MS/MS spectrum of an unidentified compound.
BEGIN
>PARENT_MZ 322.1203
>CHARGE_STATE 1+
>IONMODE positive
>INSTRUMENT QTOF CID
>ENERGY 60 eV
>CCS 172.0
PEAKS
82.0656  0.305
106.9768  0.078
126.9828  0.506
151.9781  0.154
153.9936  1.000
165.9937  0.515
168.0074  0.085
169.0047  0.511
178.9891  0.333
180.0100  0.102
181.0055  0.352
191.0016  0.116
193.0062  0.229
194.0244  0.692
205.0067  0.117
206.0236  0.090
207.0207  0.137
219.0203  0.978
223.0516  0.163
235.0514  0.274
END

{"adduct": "[M+H]+", "formula": "C13H18F3N3OS", "smiles": "CC(C)N1C(=O)CN(c2ncc(C(F)(F)F)s2)CC1(C)C"}
